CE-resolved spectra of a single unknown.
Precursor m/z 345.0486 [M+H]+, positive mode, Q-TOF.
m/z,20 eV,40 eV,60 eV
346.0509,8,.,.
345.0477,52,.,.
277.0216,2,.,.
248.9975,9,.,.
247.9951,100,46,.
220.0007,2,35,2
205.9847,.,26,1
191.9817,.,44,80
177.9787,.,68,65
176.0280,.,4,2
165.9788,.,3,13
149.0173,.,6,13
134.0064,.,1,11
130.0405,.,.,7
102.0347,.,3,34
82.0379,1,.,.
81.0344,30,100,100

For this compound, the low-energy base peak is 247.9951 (C10H6N3OS2+) and the high-energy base peak is 81.0344 (C5H5O+).
Which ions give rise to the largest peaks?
247.9951 C10H6N3OS2+, 220.0007 C9H6N3S2+, 205.9847 C8H4N3S2+, 81.0344 C5H5O+
Elemental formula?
C15H12N4O2S2
Structure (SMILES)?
c12ccccc1sc1nnc(SCC(=O)NCc3ccco3)n12
